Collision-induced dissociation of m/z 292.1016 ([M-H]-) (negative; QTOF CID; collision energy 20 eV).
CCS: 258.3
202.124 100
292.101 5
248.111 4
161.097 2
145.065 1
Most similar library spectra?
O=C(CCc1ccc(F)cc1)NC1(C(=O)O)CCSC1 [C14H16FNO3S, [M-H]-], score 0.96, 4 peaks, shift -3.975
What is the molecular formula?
C15H19NO3S
Tentative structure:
Cc1cccc(CCC(=O)NC2(C(=O)O)CCSC2)c1
